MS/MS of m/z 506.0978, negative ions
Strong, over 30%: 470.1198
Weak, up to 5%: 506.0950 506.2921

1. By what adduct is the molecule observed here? [M+Cl]-
2. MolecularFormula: C23H25N3O4S2
3. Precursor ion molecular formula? C23H25ClN3O4S2-
4. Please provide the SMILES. COc1ccc(S(=O)(=O)NCCCC(=O)Nc2ccc(Sc3ccc(N)cc3)cc2)cc1
5. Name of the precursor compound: BI-6C9
6. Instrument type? Orbitrap ID-X
7. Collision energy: 15% (normalized)
